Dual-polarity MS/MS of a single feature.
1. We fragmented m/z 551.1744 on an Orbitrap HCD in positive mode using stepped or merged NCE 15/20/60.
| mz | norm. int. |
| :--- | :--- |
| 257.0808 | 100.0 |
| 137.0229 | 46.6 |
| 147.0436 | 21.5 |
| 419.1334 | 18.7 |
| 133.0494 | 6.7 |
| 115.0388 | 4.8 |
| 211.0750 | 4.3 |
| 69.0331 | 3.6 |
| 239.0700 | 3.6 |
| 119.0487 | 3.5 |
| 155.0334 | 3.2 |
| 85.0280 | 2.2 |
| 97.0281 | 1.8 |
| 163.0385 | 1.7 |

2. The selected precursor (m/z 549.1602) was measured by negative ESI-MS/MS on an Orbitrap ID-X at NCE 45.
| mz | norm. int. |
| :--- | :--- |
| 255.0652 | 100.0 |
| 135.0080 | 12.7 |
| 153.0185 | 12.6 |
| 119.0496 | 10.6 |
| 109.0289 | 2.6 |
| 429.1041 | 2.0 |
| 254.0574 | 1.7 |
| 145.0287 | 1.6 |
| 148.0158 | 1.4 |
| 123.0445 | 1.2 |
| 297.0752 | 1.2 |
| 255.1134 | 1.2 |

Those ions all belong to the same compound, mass 550.1671 from 551.1744 as [M+H]+; 550.1675 from 549.1602 as [M-H]-.
What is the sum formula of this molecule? C26H30O13. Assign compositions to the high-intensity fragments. from the [M-H]- precursor, 255.0652 C15H11O4-; 153.0185 C7H5O4-; 135.0080 C7H3O3-; 119.0496 C8H7O-. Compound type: Phenylpropanoids and polyketides > Flavonoids. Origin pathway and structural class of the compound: Shikimates and Phenylpropanoids > Flavonoids > Chalcones. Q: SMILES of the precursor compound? O=C(C=Cc1ccc(O)cc1)c1ccc(OC2OC(CO)C(O)C(O)C2OC2OCC(O)(CO)C2O)cc1O. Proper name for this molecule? Licraside. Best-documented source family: Fabaceae.
